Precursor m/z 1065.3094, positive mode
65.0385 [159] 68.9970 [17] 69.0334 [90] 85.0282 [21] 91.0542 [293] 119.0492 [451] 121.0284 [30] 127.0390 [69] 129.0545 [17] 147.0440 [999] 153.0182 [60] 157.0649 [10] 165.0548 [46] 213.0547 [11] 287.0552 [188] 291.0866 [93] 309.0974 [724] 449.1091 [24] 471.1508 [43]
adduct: [M+H]+
formula: C48H56O27
np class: Shikimates and Phenylpropanoids > Flavonoids > Flavonols
groups: ester, phenol, alcohol, glycoside, benzene ring
smiles: CC1OC(OC2C(Oc3c(-c4ccc(O)cc4)oc4cc(OC5OC(CO)C(O)C(OC6OC(CO)C(O)C(O)C6O)C5OC(=O)C=Cc5ccc(O)cc5)cc(O)c4c3=O)OC(CO)C(O)C2O)C(O)C(O)C1O
reported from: Allium ursinum
instrument: Orbitrap ID-X, MSn scans merged into one pseudo-MS2
collision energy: merged NCE 15/20/40/60
